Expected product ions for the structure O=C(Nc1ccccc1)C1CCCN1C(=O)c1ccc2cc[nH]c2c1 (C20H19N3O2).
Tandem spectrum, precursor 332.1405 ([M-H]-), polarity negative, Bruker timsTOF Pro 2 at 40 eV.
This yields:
s (over 30%): 92.050 [C6H6N-] / 189.102 [C11H13N2O-]
m (5 to 30%): 187.088 [C11H11N2O-]
w (up to 5%): 114.056 / 239.083 [C14H11N2O2-]
Ion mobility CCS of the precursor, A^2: 184.0
